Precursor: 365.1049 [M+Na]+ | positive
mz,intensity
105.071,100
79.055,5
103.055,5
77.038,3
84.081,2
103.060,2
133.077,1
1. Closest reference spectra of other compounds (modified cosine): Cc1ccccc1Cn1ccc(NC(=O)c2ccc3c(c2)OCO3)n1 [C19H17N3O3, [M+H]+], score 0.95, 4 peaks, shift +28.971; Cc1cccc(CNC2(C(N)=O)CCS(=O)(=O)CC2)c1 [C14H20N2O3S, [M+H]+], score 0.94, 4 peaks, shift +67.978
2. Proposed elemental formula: C17H18N4O2S
3. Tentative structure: CCn1c(-c2ccccn2)nnc1S(=O)(=O)Cc1ccc(C)cc1
4. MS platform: Bruker timsTOF Pro 2
5. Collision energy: 40 eV
6. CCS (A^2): 183.5
